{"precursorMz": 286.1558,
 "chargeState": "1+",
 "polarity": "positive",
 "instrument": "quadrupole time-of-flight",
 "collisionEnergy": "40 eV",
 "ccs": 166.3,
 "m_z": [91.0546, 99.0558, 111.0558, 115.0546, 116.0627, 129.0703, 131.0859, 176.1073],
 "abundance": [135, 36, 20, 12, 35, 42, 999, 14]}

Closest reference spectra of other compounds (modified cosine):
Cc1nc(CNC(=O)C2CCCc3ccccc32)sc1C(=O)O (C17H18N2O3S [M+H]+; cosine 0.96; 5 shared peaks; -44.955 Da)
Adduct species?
[M+H]+
Q: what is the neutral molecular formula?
C16H19N3O2
Formula, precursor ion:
C16H20N3O2+
Fragment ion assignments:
131.0859 C10H11+; 129.0703 C10H9+; 116.0627 C9H8+; 99.0558 C4H7N2O+; 91.0546 C7H7+
Deduced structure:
Cc1noc(CCNC(=O)C2CCCc3ccccc32)n1
